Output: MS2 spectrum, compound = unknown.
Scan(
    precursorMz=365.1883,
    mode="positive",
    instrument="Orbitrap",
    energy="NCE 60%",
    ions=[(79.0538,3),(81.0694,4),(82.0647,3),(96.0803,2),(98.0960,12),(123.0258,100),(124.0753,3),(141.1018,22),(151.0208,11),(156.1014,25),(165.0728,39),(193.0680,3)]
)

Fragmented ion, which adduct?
[M+H]+
Monoisotopic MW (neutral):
364.1821
The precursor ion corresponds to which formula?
C19H29N2O3S+
Major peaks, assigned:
165.0728 C10H13S+; 156.1014 C8H14NO2+; 123.0258 C7H7S+
Which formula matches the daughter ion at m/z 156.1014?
C8H14NO2+
Which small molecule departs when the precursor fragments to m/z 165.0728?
C9H16N2O3
Empirical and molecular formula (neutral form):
C19H28N2O3S
Degree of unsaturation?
7
Groups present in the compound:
amide, methoxy, carbamate, thioether, benzene ring, piperidine
Top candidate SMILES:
C1(CNC(=O)Cc2ccc(SC(C)C)cc2)CCN(C(=O)OC)CC1
